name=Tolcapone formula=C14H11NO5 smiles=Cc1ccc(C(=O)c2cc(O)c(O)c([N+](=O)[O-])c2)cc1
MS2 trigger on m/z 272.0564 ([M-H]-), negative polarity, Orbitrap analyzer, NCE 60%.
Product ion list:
strong [over 30%] at m/z 182.060 / 181.065 [C13H9O-] / 169.065 [C12H9O-] / 141.070.
medium [5 to 30%] at m/z 241.050 [C14H9O4-] / 225.055 [C14H9O3-] / 224.047 [C14H8O3-] / 210.055 [C13H8NO2-] / 197.060 [C13H9O2-] / 185.060 [C12H9O2-] / 159.044 / 153.058 / 143.050 / 115.055 / 41.998.
weak [up to 5%] at m/z 196.052 [C13H8O2-] / 157.066 / 41.003.
